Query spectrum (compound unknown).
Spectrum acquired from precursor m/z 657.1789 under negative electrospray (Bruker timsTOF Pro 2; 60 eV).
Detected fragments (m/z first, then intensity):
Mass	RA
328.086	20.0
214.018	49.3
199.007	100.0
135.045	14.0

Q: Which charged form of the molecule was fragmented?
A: [2M-H]-
Q: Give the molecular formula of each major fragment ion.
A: 328.086 C14H18NO6S-; 214.018 C8H8NO4S-; 199.007 C8H7O4S-
Q: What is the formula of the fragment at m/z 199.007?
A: C8H7O4S-
Q: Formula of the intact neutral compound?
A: C14H19NO6S
Q: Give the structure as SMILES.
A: CCC(C)C(NS(=O)(=O)c1cc2c(cc1C)OCO2)C(=O)O
Q: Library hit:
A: 3-methyl-2-(6-methyl-1,3-dioxaindane-5-sulfonamido)pentanoic acid
